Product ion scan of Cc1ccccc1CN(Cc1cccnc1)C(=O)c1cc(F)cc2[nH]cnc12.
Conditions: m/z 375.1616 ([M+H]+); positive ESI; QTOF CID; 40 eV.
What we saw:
Big peaks | 105.0706
Mid-size peaks | 163.0310 [C8H4FN2O+]	79.0556
Small peaks | 103.0549	77.0397
CCS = 190.5
